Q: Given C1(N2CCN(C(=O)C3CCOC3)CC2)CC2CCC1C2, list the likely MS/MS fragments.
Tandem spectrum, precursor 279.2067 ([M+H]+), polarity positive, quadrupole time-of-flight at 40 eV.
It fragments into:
{87.0924, 26} C4H11N2+; {91.0552, 2} C7H7+; {93.0702, 11} C7H9+; {95.0859, 100} C7H11+; {99.0442, 3} C5H7O2+; {138.0919, 4} C8H12NO+; {138.1280, 4} C9H16N+; {142.0868, 9} C7H12NO2+; {155.1185, 5} C8H15N2O+; {168.1024, 18} C9H14NO2+; {179.1554, 3} C11H19N2+; {181.1705, 23} C11H21N2+; {185.1289, 18} C9H17N2O2+; {236.1649, 3} C14H22NO2+; {249.1974, 4} C15H25N2O+; {279.2071, 14} C16H27N2O2+
Collision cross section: 170.2
